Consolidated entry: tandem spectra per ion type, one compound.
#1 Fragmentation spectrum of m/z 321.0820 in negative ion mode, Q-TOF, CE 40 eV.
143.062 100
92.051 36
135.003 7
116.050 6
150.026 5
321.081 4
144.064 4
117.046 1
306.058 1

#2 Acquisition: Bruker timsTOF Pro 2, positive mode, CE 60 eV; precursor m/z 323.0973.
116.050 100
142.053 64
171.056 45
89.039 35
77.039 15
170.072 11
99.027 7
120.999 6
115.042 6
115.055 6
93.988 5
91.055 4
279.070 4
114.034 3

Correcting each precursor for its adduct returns 322.0893 from 321.0820 as [M-H]-; 322.0900 from 323.0973 as [M+H]+.
Q: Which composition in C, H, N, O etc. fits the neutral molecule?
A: C17H14N4OS
Q: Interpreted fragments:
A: from the [M+H]+ precursor, 171.056 C10H7N2O+, 170.072 C10H8N3+, 142.053 C9H6N2+, 120.999 C6H3NS+, 77.039 C6H5+
Q: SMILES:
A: CCc1cc(C#N)c(NC(=O)c2ccn(-c3ccccc3)n2)s1
Q: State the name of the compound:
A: N-(3-cyano-5-ethylthiophen-2-yl)-1-phenyl-1H-pyrazole-3-carboxamide
